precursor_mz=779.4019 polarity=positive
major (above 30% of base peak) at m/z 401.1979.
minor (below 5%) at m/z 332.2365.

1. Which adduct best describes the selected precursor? [2M+Na]+
2. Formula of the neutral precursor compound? C19H27FN4O3
3. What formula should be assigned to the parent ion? C38H54F2N8NaO6+
4. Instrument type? Bruker timsTOF Pro 2
5. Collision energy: 40 eV
6. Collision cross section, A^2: 280.8
